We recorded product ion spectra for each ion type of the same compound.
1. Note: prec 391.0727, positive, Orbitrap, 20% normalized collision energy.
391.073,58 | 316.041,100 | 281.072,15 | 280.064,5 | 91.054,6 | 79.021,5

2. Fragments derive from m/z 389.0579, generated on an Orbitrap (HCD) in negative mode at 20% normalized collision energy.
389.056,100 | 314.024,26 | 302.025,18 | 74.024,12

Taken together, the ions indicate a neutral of 390.0654 from 391.0727 as [M+H]+; 390.0652 from 389.0579 as [M-H]-.
1. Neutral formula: C18H16Cl2N4O2
2. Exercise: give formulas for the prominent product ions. from the [M+H]+ precursor, 316.041 C16H12Cl2N3+; 280.064 C16H11ClN3+
3. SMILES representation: Nc1ccc(-c2cc(Cl)c(Cl)c3[nH]c4c(c23)CN(C(=O)CO)CC4)cn1
